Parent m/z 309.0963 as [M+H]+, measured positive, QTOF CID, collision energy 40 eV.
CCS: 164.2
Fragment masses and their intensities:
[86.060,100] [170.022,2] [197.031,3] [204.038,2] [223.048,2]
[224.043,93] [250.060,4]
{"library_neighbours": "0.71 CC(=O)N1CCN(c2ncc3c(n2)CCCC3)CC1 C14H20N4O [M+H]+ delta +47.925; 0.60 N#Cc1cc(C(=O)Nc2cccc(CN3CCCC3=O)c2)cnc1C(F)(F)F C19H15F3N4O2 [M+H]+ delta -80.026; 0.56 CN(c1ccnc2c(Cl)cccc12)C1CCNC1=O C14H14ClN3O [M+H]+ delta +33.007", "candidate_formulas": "C14H11F3N4O (+1.7 ppm), C7H18ClFN4O6 (-2.8 ppm), C10H19F3O5S (-4.9 ppm); 58 CHNOPSFCl formulas within 10 ppm", "formula": "C14H11F3N4O", "fragments": "250.060 C12H7F3N3+, 224.043 C10H5F3N3+, 86.060 C4H8NO+", "smiles": "CC(=O)NCCNc1c(C#N)cnc2c(F)c(F)c(F)cc12", "name": "N-{2-[(3-cyano-6,7,8-trifluoroquinolin-4-yl)amino]ethyl}acetamide"}
